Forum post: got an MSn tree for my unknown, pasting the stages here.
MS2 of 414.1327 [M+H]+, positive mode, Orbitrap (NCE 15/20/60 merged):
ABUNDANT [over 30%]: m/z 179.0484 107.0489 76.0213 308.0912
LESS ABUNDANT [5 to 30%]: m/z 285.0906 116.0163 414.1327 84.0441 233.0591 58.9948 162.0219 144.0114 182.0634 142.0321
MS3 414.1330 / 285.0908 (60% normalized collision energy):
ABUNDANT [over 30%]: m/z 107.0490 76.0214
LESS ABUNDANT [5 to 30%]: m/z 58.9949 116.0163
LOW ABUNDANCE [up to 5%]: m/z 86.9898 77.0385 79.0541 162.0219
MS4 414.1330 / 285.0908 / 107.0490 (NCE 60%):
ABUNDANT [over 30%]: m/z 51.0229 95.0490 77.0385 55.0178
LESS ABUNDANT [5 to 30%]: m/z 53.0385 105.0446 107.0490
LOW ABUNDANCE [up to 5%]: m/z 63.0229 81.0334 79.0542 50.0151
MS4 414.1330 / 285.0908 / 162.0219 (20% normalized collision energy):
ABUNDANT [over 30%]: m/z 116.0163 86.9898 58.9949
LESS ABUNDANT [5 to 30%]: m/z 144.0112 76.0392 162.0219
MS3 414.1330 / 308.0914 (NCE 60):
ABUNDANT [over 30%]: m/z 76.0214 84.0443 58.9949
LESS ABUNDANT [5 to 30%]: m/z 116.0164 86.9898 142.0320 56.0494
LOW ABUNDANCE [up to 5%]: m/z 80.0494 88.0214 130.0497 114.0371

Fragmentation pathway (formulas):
C17H24N3O7S+, minus C5H7NO3 gives C12H17N2O4S+, minus C5H10N2O3S gives C7H7O+
C17H24N3O7S+, minus C5H7NO3 gives C12H17N2O4S+, minus C7H9NO gives C5H8NO3S+
C17H24N3O7S+, minus C7H6O gives C10H18N3O6S+
Which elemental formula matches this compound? C17H23N3O7S. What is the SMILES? NC(CCC(=O)NC(CSCc1ccc(O)cc1)C(=O)NCC(=O)O)C(=O)O. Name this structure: S-(4-Hydroxybenzyl)glutathione.
